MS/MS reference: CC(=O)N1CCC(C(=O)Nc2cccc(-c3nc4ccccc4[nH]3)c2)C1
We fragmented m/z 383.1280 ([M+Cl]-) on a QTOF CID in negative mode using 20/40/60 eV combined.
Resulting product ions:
strong (>30%): 305.140 [C18H17N4O-] 347.150 [C20H19N4O2-]
medium (5-30%): 208.088 [C13H10N3-]
Ion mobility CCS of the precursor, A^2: 271.9
